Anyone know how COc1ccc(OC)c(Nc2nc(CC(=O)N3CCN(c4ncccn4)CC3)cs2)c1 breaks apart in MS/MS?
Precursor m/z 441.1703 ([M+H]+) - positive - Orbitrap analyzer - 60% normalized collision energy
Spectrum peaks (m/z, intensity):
122.071[100], 277.064[56], 249.069[49], 234.046[46], 218.051[43], 201.066[27], 262.041[21], 165.113[20], 114.001[20], 219.022[19], 148.087[14], 98.990[13]
